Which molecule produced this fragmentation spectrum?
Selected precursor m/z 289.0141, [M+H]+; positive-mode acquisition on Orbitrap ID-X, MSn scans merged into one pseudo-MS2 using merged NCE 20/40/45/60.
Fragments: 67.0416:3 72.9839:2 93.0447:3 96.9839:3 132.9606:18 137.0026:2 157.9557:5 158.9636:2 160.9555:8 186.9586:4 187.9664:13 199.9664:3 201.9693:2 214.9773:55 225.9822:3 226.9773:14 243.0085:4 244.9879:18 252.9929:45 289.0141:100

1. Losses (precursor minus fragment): H4O2 (two waters) to 252.9929
2. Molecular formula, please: C11H10Cl2N2O3
3. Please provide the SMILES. OC1CN(c2nc3cc(Cl)cc(Cl)c3o2)CC1O
